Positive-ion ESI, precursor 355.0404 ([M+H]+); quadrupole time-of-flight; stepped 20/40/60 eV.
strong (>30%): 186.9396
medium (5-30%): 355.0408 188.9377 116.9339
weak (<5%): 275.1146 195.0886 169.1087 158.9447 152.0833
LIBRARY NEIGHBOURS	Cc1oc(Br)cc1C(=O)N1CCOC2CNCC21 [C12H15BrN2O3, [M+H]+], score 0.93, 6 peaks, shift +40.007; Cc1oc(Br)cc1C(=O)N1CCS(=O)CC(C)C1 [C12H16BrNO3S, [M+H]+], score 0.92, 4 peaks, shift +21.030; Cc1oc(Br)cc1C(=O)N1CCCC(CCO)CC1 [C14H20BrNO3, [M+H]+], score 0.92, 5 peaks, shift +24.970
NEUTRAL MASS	354.0328
FORMULA	C13H15BrN4O3
SMILES	Cc1oc(Br)cc1C(=O)N1CCCCC1c1nc(=O)[nH][nH]1
